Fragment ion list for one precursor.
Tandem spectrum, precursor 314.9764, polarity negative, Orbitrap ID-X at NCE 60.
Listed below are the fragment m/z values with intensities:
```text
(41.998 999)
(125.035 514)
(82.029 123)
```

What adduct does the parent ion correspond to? [M-H]-. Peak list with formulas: 41.998 CNO-. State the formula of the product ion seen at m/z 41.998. CNO-. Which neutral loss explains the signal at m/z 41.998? C11H9Cl2NOS. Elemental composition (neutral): C12H10Cl2N2O2S. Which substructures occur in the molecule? thioether; benzene ring; pyrimidine; aryl chloride. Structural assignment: O=c1cc(CSCc2c(Cl)cccc2Cl)[nH]c(=O)[nH]1.
